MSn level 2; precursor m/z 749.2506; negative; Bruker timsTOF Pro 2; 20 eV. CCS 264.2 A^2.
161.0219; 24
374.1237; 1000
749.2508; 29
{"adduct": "[2M-H]-", "formula": "C17H20F3NO5", "groups": "carboxylic acid, amide, benzene ring, trifluoromethyl", "smiles": "O=C(O)CCN(C(=O)COc1cccc(C(F)(F)F)c1)C1CCOCC1"}
